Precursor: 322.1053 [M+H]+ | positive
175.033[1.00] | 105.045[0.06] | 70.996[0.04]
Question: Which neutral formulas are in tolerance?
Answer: C8H21Cl2N5O4 (+3.0 ppm), C15H19N3OS2 (+3.3 ppm), C7H18ClF2N7OS (+9.4 ppm); 63 CHNOPSFCl formulas within 10 ppm
Question: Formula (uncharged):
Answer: C15H19N3OS2
Question: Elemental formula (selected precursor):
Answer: C15H20N3OS2+
Question: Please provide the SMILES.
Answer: c1(CSCCN2CCOCC2)csc(-c2ccccn2)n1
Question: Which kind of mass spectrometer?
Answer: Bruker timsTOF Pro 2
Question: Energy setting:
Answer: 40 eV
Question: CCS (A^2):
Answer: 167.0
